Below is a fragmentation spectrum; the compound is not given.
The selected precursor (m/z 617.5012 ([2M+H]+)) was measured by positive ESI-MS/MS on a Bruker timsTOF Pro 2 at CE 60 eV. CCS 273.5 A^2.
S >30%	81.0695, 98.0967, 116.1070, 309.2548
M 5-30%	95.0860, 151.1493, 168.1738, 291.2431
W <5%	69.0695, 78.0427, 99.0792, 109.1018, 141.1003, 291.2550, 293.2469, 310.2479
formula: C18H32N2O2
groups: alcohol; urea
smiles: O=C(NCCC1CC(O)C1)NC1CCC2(CCCCC2)CC1
